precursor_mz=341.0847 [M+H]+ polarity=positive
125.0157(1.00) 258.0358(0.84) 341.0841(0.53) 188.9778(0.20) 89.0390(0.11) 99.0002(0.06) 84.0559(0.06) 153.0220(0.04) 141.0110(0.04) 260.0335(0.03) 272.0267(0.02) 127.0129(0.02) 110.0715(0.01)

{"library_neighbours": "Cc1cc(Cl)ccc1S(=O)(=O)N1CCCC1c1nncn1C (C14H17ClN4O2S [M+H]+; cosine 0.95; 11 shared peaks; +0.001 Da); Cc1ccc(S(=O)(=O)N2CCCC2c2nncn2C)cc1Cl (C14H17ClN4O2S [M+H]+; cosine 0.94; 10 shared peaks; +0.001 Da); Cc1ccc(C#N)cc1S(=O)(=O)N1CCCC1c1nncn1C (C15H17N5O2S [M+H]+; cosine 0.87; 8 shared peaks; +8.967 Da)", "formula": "C14H17ClN4O2S", "diagnostic_ions": "125.0157 = chlorobenzyl", "smiles": "c1(C2CCCN2S(=O)(=O)c2c(C)cccc2Cl)nncn1C", "instrument": "Bruker timsTOF Pro 2", "collision_energy": "20/40/60 eV combined", "ccs": "169.5"}
